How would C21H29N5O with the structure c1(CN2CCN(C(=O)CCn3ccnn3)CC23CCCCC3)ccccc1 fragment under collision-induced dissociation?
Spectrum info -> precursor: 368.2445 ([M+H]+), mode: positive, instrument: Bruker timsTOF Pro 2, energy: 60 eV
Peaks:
67.0550 4 C5H7+
77.0393 4 C6H5+
79.0549 3 C6H7+
91.0549 100 C7H7+
93.0707 10 C7H9+
95.0861 20 C7H11+
98.0607 18 C5H8NO+
136.1123 3 C9H14N+
148.0759 3
176.1075 4 C11H14NO+
190.1233 4 C12H16NO+
192.1387 17 C12H18NO+
CCS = 183.4
